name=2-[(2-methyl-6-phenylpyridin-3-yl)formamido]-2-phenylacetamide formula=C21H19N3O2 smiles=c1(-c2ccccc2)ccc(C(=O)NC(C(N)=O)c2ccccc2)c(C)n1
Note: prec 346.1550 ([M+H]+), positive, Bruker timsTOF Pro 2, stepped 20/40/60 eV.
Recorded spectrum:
104.0501 2 C7H6N+
115.0547 6
141.0703 27
153.0574 3 C11H7N+
167.0733 20 C12H9N+
168.0812 81 C12H10N+
196.0763 100 C13H10NO+
301.1340 40 C20H17N2O+
346.1556 71 C21H20N3O2+
